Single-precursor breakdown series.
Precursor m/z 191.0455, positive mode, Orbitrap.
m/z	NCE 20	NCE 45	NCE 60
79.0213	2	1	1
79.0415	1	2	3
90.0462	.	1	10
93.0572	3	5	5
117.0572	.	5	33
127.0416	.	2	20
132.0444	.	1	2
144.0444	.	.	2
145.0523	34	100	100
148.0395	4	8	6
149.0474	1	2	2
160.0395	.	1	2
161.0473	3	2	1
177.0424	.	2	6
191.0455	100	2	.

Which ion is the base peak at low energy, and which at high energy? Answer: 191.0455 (C9H7N2O3+) and 145.0523 (C9H7NO+), respectively.
What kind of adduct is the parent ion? [M+H]+. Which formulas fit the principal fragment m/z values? 145.0523 C9H7NO+; 127.0416 C9H5N+; 117.0572 C8H7N+. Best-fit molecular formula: C9H6N2O3. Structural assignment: O=[N+]([O-])c1ccc(O)c2ncccc12. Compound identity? Nitroxoline.
